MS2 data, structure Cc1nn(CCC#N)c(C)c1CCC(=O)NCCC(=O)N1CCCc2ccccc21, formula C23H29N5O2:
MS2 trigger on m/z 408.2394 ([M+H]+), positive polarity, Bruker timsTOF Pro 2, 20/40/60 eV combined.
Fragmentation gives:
Dominant, >30% at m/z 162.103 [C9H12N3+]; 275.151 [C14H19N4O2+].
Intermediate, 5-30% at m/z 109.076 [C6H9N2+]; 121.077 [C7H9N2+]; 204.114 [C11H14N3O+]; 233.140 [C12H17N4O+]; 408.239 [C23H30N5O2+].
Minor, <5% at m/z 122.084 [C7H10N2+]; 134.097 [C9H12N+]; 151.087 [C8H11N2O+]; 188.108 [C12H14NO+].
CCS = 194.0
